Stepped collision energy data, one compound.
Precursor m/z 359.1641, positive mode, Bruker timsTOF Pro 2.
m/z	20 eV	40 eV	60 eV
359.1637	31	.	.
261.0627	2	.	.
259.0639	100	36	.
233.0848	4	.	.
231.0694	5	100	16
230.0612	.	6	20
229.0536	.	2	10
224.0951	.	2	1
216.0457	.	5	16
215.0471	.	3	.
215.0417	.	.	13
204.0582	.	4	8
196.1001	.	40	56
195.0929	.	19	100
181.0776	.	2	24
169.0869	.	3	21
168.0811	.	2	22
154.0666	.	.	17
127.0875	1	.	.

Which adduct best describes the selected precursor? [M+H]+
Label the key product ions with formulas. 259.0639 C14H12ClN2O+, 231.0694 C13H12ClN2+, 229.0536 C13H10ClN2+, 196.1001 C13H12N2+
State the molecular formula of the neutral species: C19H23ClN4O
Canonical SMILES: C(N)C1CCN(C(=O)c2cnn(-c3ccc(C)c(Cl)c3)c2C2CC2)C1
